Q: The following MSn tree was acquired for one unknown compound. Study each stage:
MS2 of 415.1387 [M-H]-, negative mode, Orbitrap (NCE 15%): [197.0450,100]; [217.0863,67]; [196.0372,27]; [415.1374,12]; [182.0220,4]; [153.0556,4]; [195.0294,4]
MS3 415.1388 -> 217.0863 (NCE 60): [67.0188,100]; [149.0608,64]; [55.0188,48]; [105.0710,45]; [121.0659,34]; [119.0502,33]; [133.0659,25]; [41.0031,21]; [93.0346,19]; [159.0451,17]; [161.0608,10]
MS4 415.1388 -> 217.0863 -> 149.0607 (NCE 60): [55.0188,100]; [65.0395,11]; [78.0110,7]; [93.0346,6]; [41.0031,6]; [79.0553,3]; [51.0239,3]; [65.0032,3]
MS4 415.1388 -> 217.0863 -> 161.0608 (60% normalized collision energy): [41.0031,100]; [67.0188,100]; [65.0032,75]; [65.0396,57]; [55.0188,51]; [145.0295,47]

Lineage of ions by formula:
C22H23O8- -(C9H10O5)-> C13H13O3- -(C4H4O)-> C9H9O2-
C22H23O8- -(C9H10O5)-> C13H13O3- -(C3H4O)-> C10H9O2-
{"formula": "C22H24O8", "class": "Azaphilones", "smiles": "CC=CC1=CC2=C(CO1)C(=O)C(C)(O)C(OC(=O)c1c(O)cc(OC)c(O)c1C)C2"}
